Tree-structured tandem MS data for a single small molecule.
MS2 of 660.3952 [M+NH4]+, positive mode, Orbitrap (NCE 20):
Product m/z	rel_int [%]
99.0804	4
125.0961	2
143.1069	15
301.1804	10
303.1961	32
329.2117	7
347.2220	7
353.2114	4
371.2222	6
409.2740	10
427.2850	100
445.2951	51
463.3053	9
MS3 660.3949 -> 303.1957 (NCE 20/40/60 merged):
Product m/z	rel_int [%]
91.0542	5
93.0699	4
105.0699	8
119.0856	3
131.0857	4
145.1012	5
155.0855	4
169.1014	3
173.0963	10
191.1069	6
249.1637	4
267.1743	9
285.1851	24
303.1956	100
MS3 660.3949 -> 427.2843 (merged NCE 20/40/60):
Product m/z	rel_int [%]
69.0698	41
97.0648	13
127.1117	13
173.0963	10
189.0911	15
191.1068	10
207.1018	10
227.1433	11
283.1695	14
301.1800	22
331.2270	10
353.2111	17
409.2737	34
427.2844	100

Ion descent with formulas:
C33H58NO12+ -(C14H31NO9)-> C19H27O3+
C33H58NO12+ -(C6H19NO8)-> C27H39O4+
Q: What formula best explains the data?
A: C33H54O12
Q: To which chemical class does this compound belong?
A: Lipids and lipid-like molecules > Steroids and steroid derivatives > Bile acids, alcohols and derivatives
Q: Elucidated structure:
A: CC(C)(CCC(O)C(C)(O)C1CCC2(O)C3=CC(=O)C4CC(O)C(O)CC4(C)C3CCC12C)OC1OC(CO)C(O)C(O)C1O
Q: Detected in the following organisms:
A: Rhaponticum carthamoides, Pfaffia iresinoides
